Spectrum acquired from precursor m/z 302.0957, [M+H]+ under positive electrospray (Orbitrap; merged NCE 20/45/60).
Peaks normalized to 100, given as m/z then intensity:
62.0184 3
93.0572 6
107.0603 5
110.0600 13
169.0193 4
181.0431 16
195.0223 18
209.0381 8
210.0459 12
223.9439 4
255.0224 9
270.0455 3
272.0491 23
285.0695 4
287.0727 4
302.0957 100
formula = C15H15N3O2S
rdbe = 10
smiles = COc1ccc(OC)c2sc(NCc3ccccn3)nc12
